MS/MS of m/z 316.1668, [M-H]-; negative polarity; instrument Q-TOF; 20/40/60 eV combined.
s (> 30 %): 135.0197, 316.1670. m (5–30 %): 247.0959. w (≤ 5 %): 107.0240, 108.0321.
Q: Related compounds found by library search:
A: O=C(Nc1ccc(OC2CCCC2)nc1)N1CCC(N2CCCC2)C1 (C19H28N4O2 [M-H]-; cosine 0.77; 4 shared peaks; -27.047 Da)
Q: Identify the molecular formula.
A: C17H23N3O3
Q: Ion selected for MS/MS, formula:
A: C17H22N3O3-
Q: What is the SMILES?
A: C1CCC(Oc2ccc(NC(=O)C3CC(C)CC(=O)N3)cn2)C1
